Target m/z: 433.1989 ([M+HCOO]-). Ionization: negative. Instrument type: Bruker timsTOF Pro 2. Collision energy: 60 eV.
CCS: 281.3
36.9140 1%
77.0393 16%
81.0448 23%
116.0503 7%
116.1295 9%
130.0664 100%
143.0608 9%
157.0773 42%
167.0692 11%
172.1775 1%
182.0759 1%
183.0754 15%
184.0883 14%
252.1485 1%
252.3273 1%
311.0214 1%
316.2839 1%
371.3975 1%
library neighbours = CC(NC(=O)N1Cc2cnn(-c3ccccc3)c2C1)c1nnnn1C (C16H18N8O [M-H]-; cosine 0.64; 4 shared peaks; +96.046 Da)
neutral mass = 388.2012
formula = C22H24N6O
rdbe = 14
groups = urea, benzene ring, pyridine, piperidine, pyrazole
smiles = O=C(NC1CCN(c2ccccn2)CC1)N1Cc2cnn(-c3ccccc3)c2C1
